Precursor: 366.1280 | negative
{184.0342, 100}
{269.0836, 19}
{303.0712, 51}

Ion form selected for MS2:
[M+Cl]-
Possible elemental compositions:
C19H22FNO3 (+0.7 ppm), C17H24F3NS (+1.3 ppm), C13H23FN5O2P (+3.8 ppm); 20 CHNOPSFCl formulas within 5 ppm
Suggest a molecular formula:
C19H22FNO3
Formula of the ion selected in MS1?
C19H22ClFNO3-
Best-matching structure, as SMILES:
CC(O)(CCc1ccccc1)CNC(=O)COc1ccc(F)cc1
Instrument:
Orbitrap ID-X
Energy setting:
20% (normalized)
